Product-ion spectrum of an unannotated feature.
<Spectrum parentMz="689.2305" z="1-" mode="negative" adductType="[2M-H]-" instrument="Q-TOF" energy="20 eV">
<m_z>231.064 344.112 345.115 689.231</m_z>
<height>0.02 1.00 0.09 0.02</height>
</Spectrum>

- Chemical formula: C16H18F3NO4
- Write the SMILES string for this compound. CC(CC(=O)N1CCOCC1C(=O)O)c1ccccc1C(F)(F)F
